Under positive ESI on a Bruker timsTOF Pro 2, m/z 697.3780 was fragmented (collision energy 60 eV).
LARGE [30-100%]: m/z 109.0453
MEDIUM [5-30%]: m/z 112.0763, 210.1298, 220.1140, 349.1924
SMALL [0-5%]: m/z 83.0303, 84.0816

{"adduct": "[2M+H]+", "formula": "C19H25FN2O3", "precursor_ion": "C38H51F2N4O6+", "fragments": "349.1924 C19H26FN2O3+, 112.0763 C6H10NO+, 109.0453 C7H6F+", "smiles": "C(OC1CCN(C(=O)C2CC(C)CC(=O)N2)CC1)c1ccc(F)cc1"}
